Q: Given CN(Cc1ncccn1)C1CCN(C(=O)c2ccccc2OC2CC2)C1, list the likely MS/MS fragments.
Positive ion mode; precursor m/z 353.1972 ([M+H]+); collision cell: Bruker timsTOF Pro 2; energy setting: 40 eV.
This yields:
77.040: 8
91.055: 16
105.034: 10
105.071: 45
110.097: 42
115.055: 65
117.071: 28
121.029: 5
124.087: 6
125.108: 6
133.029: 100
133.066: 52
140.132: 5
143.050: 17
161.060: 29
176.119: 12
Collision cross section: 178.9
